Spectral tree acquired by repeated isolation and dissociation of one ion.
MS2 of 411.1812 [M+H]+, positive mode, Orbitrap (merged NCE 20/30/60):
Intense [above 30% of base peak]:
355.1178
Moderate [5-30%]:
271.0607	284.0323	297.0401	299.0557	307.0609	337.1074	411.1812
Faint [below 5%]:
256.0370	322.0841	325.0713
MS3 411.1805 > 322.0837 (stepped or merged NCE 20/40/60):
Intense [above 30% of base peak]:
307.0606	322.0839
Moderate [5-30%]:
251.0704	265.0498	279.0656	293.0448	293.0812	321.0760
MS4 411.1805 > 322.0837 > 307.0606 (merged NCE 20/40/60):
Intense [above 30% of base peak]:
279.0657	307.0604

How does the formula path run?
C24H27O6+ -(C5H13O)-> C19H14O5+ -(CH3)-> C18H11O5+
1. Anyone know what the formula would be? C24H26O6
2. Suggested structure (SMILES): COc1c(O)cc2c(=O)c3c(O)cc(O)c(CC=C(C)C)c3oc2c1CC=C(C)C
3. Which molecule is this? Cratoxyarborenone E
